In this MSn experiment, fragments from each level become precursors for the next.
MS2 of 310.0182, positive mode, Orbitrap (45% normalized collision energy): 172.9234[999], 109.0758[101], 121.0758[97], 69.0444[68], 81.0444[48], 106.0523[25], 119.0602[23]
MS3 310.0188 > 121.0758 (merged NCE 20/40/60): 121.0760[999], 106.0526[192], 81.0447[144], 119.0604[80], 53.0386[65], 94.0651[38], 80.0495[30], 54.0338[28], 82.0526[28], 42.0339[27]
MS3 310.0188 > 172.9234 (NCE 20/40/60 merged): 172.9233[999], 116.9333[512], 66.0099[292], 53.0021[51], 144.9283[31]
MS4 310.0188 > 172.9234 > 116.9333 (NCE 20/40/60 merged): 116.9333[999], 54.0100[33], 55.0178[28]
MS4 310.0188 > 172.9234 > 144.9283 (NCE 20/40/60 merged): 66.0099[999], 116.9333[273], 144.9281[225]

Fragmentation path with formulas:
C12H13BrN3O2+ -(C5H4BrNO2)-> C7H9N2+
C12H13BrN3O2+ -(C7H11N3)-> C5H2BrO2+ -(C2O2)-> C3H2Br+
C12H13BrN3O2+ -(C7H11N3)-> C5H2BrO2+ -(CO)-> C4H2BrO+
Which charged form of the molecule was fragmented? [M+H]+
Write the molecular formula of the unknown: C12H12BrN3O2
Can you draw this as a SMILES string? C1C(Cn2ccnc2)CN1C(=O)c1ccc(Br)o1
